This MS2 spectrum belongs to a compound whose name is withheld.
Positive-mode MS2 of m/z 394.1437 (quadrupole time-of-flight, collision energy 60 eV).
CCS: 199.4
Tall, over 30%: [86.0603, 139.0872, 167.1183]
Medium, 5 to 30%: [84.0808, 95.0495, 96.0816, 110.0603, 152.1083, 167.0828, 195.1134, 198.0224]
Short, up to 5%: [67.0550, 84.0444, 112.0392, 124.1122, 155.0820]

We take [M+H]+, so the intact neutral weighs 394.1437 - 1.0073 = 393.1364 Da.
Formula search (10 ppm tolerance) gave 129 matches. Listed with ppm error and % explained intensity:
C11H23N9O3S2 -0.3 ppm, 100%
C16H17F2N7O3 +0.8 ppm, 100%
C18H23N3O5S +1.5 ppm, 100%
C19H19N7OS -1.9 ppm, 100%
C21H20ClN5O +2.0 ppm, 100%
Both C18H23N3O5S and C11H23N9O3S2 annotate the same product ions, yet the formula is C18H23N3O5S (+1.5 ppm, RDBE 9).
Going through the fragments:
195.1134 C10H15N2O2+, loss of C8H9NO3S
167.1183 C9H15N2O+, loss of C9H9NO4S
139.0872 C7H11N2O+, loss of C11H13NO4S
95.0495 C6H7O+, loss of C12H17N3O4S
86.0603 C4H8NO+, loss of C14H16N2O4S
Identified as CS(=O)(=O)c1cccc(NC(=O)CCCN2C(=O)NC3(CCCC3)C2=O)c1 (molecular formula C18H23N3O5S).
